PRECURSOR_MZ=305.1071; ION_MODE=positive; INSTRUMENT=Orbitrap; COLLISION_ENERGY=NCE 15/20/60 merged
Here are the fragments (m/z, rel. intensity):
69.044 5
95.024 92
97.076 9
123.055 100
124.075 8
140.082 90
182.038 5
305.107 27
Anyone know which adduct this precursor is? [M+H]+
Formula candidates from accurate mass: C14H16N4O2S (+1.4 ppm), C9H19F3N4S2 (-1.6 ppm), C11H17FN4O3S (-2.4 ppm), C9H11F3N8O (-3.2 ppm); 26 CHNOPSFCl formulas within 5 ppm
What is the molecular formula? C14H16N4O2S
Q: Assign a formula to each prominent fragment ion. 140.082 C6H10N3O+, 124.075 C7H10NO+, 123.055 C6H7N2O+, 97.076 C5H9N2+, 95.024 C4H3N2O+
Detected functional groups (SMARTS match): amide, methoxy, aniline nitrogen, benzene ring, pyrazole
Resolved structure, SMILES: CCn1cc(C(=O)NC(=S)Nc2cccc(OC)c2)cn1
Best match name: 1-ethyl-N-[(3-methoxyphenyl)carbamothioyl]-1H-pyrazole-4-carboxamide
